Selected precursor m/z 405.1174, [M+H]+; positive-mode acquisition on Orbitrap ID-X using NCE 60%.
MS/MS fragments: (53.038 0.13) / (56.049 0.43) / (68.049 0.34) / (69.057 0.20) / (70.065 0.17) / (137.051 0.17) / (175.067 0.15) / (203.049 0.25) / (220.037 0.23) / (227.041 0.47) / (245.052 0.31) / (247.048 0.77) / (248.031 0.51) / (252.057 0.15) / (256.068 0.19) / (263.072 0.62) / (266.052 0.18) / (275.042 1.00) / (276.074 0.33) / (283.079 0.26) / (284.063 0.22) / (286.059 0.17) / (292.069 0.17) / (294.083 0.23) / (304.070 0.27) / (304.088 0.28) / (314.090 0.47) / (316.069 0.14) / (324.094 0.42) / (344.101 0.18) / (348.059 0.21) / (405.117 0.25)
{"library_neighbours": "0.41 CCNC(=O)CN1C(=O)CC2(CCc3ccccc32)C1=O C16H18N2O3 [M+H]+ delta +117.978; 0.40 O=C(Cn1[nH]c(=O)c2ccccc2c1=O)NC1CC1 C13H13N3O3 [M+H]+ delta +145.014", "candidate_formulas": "C19H15F3N4O3 (+1.2 ppm), C17H17F5N4S (+1.8 ppm), C21H21FO5S (+1.9 ppm), C16H22ClF5N2S (-2.8 ppm); 100 CHNOPSFCl formulas within 5 ppm", "formula": "C19H15F3N4O3", "groups": "carboxylic acid, primary amine, benzene ring, pyridine, pyrrolidine, aryl fluoride", "smiles": "NC1CCN(c2nc3c(cc2F)c(=O)c(C(=O)O)cn3-c2ccc(F)cc2F)C1", "name": "Tosufloxacin"}
